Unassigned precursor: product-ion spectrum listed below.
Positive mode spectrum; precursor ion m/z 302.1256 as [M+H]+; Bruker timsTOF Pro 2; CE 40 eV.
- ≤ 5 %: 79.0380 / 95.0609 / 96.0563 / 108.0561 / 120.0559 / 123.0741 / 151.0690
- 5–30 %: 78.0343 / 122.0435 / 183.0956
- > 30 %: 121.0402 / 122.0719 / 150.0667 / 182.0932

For [M+H]+ the neutral molecule weighs 302.1256 - 1.0073 = 301.1183.
33 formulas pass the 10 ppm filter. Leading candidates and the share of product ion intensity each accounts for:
C11H16FN5O4 -1.0 ppm, 100%
C14H15N5O3 +2.8 ppm, 97%
C11H19N5O3S -8.4 ppm, 100%
C9H13F2N9O -9.3 ppm, 97%
Equal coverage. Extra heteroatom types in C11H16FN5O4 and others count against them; C14H15N5O3 stands (+2.8 ppm, RDBE 10).
Assigned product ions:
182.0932 C8H12N3O2+, loss of C6H4N2O
150.0667 C7H8N3O+, loss of C7H8N2O2
122.0719 C6H8N3+, loss of C8H8N2O3
121.0402 C6H5N2O+, loss of C8H11N3O2
78.0343 C5H4N+, loss of C9H12N4O3
Give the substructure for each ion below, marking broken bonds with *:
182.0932 *c1nnc2n1CC(C(=O)OC)CC2
122.0719 *c1nnc2n1CC(*)CC2
121.0402 *C(=O)Nc1ccccn1
78.0343 *c1ccccn1
Note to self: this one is COC(=O)C1CCc2nnc(C(=O)Nc3ccccn3)n2C1, C14H15N5O3.
Note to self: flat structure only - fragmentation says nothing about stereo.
